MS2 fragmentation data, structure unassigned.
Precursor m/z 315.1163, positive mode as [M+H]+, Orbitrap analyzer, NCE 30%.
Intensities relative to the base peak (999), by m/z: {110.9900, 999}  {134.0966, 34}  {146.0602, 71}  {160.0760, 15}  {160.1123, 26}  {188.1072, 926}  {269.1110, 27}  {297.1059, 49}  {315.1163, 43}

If [M+H]+ is correct, the neutral compound is 315.1163 - 1.0073 = 314.1090 Da.
Note: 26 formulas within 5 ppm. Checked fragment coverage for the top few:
C8H20FN6O2PS 0.0 ppm, 100%
C17H18N2O2S +0.4 ppm, 100%
C14H19FN2O3S -3.2 ppm, 96%
Rather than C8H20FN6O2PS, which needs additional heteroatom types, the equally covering C17H18N2O2S is selected (+0.4 ppm, RDBE 10).
Interpreting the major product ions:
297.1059 C17H17N2OS+, loss of water (H2O)
188.1072 C12H14NO+, loss of C5H5NOS
146.0602 C9H8NO+, loss of C8H11NOS
134.0966 C9H12N+, loss of C8H7NO2S
110.9900 C5H3OS+, loss of C12H16N2O
In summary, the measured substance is Cc1cc(C)cc(N2CCC(NC(=O)c3cccs3)C2=O)c1, of composition C17H18N2O2S.
